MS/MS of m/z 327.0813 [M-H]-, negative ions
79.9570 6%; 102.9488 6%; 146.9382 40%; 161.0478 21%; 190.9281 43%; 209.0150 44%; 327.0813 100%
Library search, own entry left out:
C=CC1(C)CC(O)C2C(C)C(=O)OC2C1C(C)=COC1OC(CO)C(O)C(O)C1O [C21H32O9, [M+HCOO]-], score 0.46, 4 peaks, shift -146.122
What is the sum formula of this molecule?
C17H16N2O3S
In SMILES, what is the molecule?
O=C1CCc2cc(S(=O)(=O)N3CCc4ccccc43)ccc2N1
Which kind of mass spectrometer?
Orbitrap ID-X
Which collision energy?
NCE 20
